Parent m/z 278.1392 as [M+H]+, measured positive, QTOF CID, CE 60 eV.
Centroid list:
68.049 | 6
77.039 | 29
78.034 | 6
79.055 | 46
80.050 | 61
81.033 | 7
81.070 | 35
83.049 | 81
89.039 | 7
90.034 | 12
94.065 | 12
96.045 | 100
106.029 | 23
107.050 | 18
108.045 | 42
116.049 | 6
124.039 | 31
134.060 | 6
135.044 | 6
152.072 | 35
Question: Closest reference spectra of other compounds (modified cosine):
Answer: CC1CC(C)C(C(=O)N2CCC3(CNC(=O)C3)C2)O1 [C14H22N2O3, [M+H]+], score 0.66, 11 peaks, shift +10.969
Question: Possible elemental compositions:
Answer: C15H19NO4 (+1.9 ppm), C12H20FNO5 (-2.3 ppm), C8H16FN7O3 (+7.4 ppm), C6H18F3N7S (+8.2 ppm); 15 CHNOPSFCl formulas within 10 ppm
Question: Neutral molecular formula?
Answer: C15H19NO4
Question: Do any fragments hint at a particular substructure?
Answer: 77.039 = phenyl
Question: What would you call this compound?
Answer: N-(2,3-dihydro-1,4-benzodioxin-5-yl)-3-(oxolan-3-yl)propanamide
Question: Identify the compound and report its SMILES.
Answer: O=C(CCC1CCOC1)Nc1cccc2c1OCCO2
